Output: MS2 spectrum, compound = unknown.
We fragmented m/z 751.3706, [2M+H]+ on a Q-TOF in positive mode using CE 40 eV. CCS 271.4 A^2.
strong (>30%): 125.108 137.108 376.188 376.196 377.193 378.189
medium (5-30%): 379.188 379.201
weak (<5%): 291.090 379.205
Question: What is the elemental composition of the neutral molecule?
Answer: C19H26ClN5O
Question: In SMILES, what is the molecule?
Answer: Cc1nn(CC)c(C)c1CNc1ncc(C(=O)N2CCCCC2)cc1Cl
Question: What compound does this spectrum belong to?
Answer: 3-chloro-N-[(1-ethyl-3,5-dimethyl-1H-pyrazol-4-yl)methyl]-5-(piperidine-1-carbonyl)pyridin-2-amine
